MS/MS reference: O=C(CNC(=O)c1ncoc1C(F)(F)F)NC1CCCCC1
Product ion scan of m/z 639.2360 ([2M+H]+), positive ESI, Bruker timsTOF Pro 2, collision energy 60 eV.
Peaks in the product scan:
Peak m/z: 193.0225,100.1121,221.0153,163.9959,83.0864
Rel. Int.: 1.00,0.54,0.42,0.12,0.09
